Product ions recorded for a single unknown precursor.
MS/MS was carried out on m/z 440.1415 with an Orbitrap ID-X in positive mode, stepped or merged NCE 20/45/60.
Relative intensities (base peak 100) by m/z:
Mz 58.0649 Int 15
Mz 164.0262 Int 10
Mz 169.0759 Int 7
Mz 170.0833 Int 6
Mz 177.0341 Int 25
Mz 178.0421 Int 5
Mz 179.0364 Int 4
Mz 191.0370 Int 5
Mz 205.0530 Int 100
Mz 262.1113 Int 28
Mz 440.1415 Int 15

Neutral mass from [M+H]+: 440.1415 - 1.0073 = 439.1342 Da.
Neutral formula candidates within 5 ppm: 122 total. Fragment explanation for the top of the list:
C23H19F2N3O4 -0.3 ppm, 100%
C13H17F4N9O4 +0.6 ppm, 100%
C23H23Cl2N5 +2.7 ppm, 100%
Tied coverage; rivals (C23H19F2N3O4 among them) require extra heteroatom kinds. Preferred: C23H23Cl2N5, +2.7 ppm, RDBE 14.
Consistent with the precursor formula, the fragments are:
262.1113 C14H17ClN3+, loss of C9H7ClN2
205.0530 C11H10ClN2+, loss of C12H14ClN3
191.0370 C10H8ClN2+, loss of C13H16ClN3
170.0833 C11H10N2+, loss of C12H14Cl2N3
169.0759 C11H9N2+, loss of C12H15Cl2N3
164.0262 C9H7ClN+, loss of C14H17ClN4
58.0649 C3H8N+, loss of C20H16Cl2N4
Answer: C23H23Cl2N5, CN(CCNc1ccnc2cc(Cl)ccc12)CCNc1ccnc2cc(Cl)ccc12
